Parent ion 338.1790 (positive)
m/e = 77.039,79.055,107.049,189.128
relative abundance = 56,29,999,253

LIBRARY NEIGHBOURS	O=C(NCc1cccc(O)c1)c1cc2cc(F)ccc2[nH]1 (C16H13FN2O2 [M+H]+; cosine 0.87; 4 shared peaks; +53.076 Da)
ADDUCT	[M+H]+
CANDIDATE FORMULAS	C18H27NO3S (+1.7 ppm), C15H28FNO4S (-1.7 ppm), C10H24ClN9O2 (-7.2 ppm), C14H23N7OS (+9.6 ppm); 31 CHNOPSFCl formulas within 10 ppm
FORMULA	C18H27NO3S
FRAGMENTS	189.128 C13H17O+; 107.049 C7H7O+; 77.039 C6H5+
SMILES	O=S1(=O)CCCC(NCc2cccc(OC3CCCCC3)c2)C1
INSTRUMENT	Bruker timsTOF Pro 2
COLLISION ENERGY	40 eV
CCS	191.4
